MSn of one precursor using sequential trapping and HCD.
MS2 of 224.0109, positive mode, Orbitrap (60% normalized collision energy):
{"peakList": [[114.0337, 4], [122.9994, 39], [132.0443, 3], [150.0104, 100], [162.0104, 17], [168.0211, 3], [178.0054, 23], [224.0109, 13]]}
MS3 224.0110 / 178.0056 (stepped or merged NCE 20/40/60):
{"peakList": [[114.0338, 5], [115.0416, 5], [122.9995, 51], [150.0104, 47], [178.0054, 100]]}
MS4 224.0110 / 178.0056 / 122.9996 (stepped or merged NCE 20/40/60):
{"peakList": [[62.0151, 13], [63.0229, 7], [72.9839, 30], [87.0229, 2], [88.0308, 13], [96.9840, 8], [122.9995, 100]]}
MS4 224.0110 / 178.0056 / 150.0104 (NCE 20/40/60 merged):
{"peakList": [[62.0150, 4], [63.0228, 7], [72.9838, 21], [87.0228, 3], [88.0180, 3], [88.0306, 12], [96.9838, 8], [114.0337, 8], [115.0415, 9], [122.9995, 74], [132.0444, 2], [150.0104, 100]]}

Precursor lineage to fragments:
C10H7ClNO3+, minus CH2O2 gives C9H5ClNO+, minus C2HNO gives C7H4Cl+
C10H7ClNO3+, minus CH2O2 gives C9H5ClNO+, minus CO gives C8H5ClN+
- In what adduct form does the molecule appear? [M+H]+
- Which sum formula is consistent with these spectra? C10H6ClNO3
- Output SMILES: O=C(O)c1c[nH]c2ccc(Cl)cc2c1=O
- Assigned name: 6-Chloro-4-hydroxyquinoline-3-carboxylic acid
